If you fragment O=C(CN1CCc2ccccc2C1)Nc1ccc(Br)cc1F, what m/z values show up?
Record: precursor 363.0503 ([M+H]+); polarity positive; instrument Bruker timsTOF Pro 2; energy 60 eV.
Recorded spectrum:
91.055 390 C7H7+
105.071 242
115.055 147
117.071 588
119.086 586
128.062 97 C10H8+
130.066 337
131.074 373
144.082 359
146.097 999
201.966 366 C7H6BrFN+
CCS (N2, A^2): 179.6
